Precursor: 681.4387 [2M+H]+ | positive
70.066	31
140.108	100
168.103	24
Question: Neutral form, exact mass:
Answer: 340.2151
Question: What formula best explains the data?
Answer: C21H28N2O2
Question: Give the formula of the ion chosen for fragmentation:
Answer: C42H57N4O4+
Question: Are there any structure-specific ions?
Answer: 70.066 = pyrrolinium (proline/pyrrolidine immonium)
Question: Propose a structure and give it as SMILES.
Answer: CCCC(=O)N1CCCC1C(=O)N1CC2(CCCC2)c2ccccc21
Question: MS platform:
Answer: Bruker timsTOF Pro 2
Question: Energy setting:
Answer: 60 eV
Question: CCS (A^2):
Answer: 263.0
